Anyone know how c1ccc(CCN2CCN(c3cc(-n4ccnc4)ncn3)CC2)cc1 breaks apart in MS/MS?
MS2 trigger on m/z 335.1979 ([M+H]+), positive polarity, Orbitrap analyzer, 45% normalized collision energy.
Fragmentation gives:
high [over 30%]:
105.0698 [C8H9+]	188.0932 [C9H10N5+]
mid [5 to 30%]:
161.0822 [C8H9N4+]	176.1058 [C9H12N4+]	214.1091 [C11H12N5+]	335.1981 [C19H23N6+]
low [up to 5%]:
69.0447 [C3H5N2+]
